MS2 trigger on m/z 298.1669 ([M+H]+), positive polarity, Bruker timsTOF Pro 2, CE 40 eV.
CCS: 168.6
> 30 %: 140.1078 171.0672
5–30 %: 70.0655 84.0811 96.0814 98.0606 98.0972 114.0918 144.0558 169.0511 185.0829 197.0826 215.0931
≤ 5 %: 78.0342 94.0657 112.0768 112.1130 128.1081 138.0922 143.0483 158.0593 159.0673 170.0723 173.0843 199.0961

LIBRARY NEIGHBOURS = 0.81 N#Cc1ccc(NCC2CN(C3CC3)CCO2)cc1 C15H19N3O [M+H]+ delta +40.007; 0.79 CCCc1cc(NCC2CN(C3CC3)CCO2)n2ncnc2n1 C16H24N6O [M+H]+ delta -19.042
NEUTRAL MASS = 297.1590
FORMULA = C16H19N5O
NAME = 2-{[(4-cyclopropylmorpholin-2-yl)methyl]amino}imidazo[1,2-a]pyridine-3-carbonitrile
SMILES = N#Cc1c(NCC2CN(C3CC3)CCO2)nc2ccccn12
